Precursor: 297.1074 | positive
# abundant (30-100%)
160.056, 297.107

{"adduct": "[M+H]+", "neutral_mass": "296.0995", "formula": "C14H17FN2O2S", "precursor_ion": "C14H18FN2O2S+", "smiles": "CCCS(=O)(=O)N(C)Cc1cc(F)cc2cccnc12", "instrument": "Bruker timsTOF Pro 2", "collision_energy": "20 eV", "ccs": "160.9"}
